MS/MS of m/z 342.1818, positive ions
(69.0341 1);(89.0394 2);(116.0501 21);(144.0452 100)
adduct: [M+H]+
formula: C19H23N3O3
groups: amide; pyridine; piperidine
name: (2R,3S)-2-[1-(indolizine-2-carbonyl)piperidin-4-yl]oxolane-3-carboxamide
smiles: NC(=O)C1CCOC1C1CCN(C(=O)c2cc3ccccn3c2)CC1
instrument: Bruker timsTOF Pro 2
collision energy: 40 eV
ccs: 183.2
